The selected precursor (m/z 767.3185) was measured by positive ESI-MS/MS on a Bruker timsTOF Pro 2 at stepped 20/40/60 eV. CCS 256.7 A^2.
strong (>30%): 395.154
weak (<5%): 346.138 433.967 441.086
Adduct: [2M+Na]+
Formula: C21H22F2N2O2
Fragments: 395.154 C21H22F2N2NaO2+
Rdbe: 11
Smiles: CN1CCC(NC(=O)C2COc3ccccc3C2)C1c1ccc(F)c(F)c1
